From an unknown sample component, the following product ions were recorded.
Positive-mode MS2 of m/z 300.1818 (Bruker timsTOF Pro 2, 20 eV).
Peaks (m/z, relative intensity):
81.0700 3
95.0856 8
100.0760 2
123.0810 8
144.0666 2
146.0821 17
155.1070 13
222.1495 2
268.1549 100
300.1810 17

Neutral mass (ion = [M+H]+): 300.1818 - 1.0073 = 299.1745 Da.
17 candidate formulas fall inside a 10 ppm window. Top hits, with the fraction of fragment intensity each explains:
C16H21N5O -0.3 ppm, 88%
C8H25N7O3S +1.9 ppm, 86%
C13H22FN5O2 -4.1 ppm, 99%
C15H25NO5 +4.2 ppm, 100%
C8H22FN7O4 +9.3 ppm, 86%
Of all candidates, C15H25NO5 explains the product ions best (+4.2 ppm, RDBE 4).
Interpreting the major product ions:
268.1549 C14H22NO4+, loss of methanol (CH4O)
155.1070 C9H15O2+, loss of C6H11NO3
146.0821 C6H12NO3+, loss of C9H14O2
123.0810 C8H11O+, loss of C7H15NO4
95.0856 C7H11+, loss of C8H15NO5
81.0700 C6H9+, loss of C9H17NO5
Fragment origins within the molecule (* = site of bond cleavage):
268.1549 *C1CCCC(CC(=O)N2CC(C)OC(C(=O)O)C2)C1
155.1070 *C(=O)CC1CCCC(OC)C1
146.0821 *N1CC(C)OC(C(=O)O)C1
123.0810 *C(=O)CC1CCCC(*)C1
Result: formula C15H25NO5, SMILES COC1CCCC(CC(=O)N2CC(C)OC(C(=O)O)C2)C1
